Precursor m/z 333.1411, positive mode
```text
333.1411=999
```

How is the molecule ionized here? [M+H]+
Possible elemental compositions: C18H18F2N2O2 (+0.6 ppm), C13H21F5N2S (-2.2 ppm), C15H19F3N2O3 (-2.9 ppm), C10H25FN4O3S2 (-4.2 ppm); 32 CHNOPSFCl formulas within 5 ppm
Best-fit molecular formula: C18H18F2N2O2
Which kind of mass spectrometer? Orbitrap ID-X
Which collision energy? NCE 20
